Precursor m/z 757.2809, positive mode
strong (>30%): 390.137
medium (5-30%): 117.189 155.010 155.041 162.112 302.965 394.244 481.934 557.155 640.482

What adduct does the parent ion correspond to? [2M+Na]+. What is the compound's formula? C16H19F2N5O3. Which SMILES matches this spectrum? COCc1nc2n(n1)CC(NC(=O)c1ccc(OCC(F)F)nc1)CC2. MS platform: Bruker timsTOF Pro 2. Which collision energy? 60 eV. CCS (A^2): 249.3.
